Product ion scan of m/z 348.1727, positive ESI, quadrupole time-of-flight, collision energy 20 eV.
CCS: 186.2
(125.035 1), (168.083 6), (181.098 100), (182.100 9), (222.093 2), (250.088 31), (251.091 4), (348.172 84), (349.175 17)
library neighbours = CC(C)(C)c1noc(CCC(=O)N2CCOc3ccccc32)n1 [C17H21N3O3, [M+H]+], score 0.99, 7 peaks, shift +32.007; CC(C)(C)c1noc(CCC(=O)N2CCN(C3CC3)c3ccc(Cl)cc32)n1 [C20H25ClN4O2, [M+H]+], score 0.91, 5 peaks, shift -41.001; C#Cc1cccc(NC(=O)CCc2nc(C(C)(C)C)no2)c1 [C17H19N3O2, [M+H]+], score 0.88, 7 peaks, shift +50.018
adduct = [M+H]+
formula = C18H22FN3O3
fragments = 181.098 C9H13N2O2+, 168.083 C9H11FNO+
groups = amide, benzene ring, aryl fluoride
smiles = c1ccc(F)c2c1N(C(=O)CCc1nc(C(C)(C)C)no1)CC(C)O2
